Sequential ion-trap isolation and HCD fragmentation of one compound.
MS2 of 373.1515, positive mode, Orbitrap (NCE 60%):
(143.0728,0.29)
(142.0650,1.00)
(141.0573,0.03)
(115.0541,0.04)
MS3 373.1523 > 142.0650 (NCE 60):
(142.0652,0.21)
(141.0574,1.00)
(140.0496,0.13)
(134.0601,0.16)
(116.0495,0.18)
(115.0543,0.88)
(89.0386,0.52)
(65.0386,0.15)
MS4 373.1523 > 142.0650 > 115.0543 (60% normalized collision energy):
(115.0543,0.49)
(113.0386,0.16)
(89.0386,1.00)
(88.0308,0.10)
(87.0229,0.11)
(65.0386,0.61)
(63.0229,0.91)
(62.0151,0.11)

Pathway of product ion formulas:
C19H17N8O+ -(C9H9N7O)-> C10H8N+ -(CHN)-> C9H7+
{"adduct": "[M+H]+", "formula": "C19H16N8O", "smiles": "OCCn1cc(-c2cnc3nnn(Cc4ccc5ncccc5c4)c3n2)cn1"}
